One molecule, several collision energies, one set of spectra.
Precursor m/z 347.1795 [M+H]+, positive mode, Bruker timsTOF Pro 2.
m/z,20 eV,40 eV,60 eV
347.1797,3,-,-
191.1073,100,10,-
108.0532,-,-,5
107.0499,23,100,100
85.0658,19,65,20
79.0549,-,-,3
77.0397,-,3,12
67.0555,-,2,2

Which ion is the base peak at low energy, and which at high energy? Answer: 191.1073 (C12H15O2+) and 107.0499 (C7H7O+), respectively.
Fragments: 191.1073 C12H15O2+; 107.0499 C7H7O+; 85.0658 C5H9O+; 77.0397 C6H5+
Formula: C19H26N2O2S
Smiles: n1cc(CC)sc1CN(C)Cc1ccc(OCC2CCCO2)cc1
Name: [(5-ethyl-1,3-thiazol-2-yl)methyl](methyl)({4-[(oxolan-2-yl)methoxy]phenyl}methyl)amine
